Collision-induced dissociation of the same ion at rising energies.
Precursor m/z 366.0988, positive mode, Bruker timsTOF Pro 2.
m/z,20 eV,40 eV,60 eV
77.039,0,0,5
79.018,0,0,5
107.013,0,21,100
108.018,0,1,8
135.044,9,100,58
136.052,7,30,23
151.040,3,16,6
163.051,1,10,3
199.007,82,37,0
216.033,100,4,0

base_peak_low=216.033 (C8H10NO4S+); base_peak_high=107.013 (C6H3O2+)
Adduct	[M+H]+
Fragments	216.033 C8H10NO4S+, 199.007 C8H7O4S+, 136.052 C8H8O2+, 135.044 C8H7O2+, 107.013 C6H3O2+
Formula	C15H18F3NO4S
Smiles	O=S(=O)(NC1CCC(C(F)(F)F)CC1)c1ccc2c(c1)OCCO2
Name	N-[4-(trifluoromethyl)cyclohexyl]-2,3-dihydro-1,4-benzodioxine-6-sulfonamide
